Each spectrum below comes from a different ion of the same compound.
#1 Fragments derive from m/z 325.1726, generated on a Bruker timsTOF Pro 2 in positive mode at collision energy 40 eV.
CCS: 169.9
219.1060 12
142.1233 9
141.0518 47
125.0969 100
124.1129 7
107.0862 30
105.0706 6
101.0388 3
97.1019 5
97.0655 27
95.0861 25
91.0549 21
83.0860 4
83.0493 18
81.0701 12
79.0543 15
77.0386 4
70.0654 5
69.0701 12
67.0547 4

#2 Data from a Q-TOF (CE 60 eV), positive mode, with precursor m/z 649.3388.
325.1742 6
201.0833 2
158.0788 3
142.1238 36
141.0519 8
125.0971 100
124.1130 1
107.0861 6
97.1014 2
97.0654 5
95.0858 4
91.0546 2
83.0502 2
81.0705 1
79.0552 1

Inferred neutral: 324.1653 from 325.1726 as [M+H]+, 324.1658 from 649.3388 as [2M+H]+
- Empirical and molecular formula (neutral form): C17H22F2N2O2
- Peak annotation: from the [2M+H]+ precursor, 142.1238 C8H16NO+; 125.0971 C8H13O+; 97.0654 C6H9O+; 95.0858 C7H11+
- Give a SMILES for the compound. CC1(C)C(NC(=O)NCCc2cccc(F)c2F)C2CCOC21
